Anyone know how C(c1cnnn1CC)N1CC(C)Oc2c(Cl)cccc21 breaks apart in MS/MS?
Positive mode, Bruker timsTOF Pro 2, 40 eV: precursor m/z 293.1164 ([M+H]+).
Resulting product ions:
196.0527 100 C10H11ClNO+
154.0058 39 C7H5ClNO+
168.0214 37 C8H7ClNO+
160.0761 10 C10H10NO+
181.0292 9
98.0716 9 C4H8N3+
111.0797 8
161.0833 6
126.9948 5 C6H4ClO+
183.0452 4
99.0002 4 C5H4Cl+
156.0217 4 C7H7ClNO+
70.0405 3 C2H4N3+
141.0107 3 C7H6ClO+
110.0718 3 C5H8N3+
180.0216 3 C9H7ClNO+
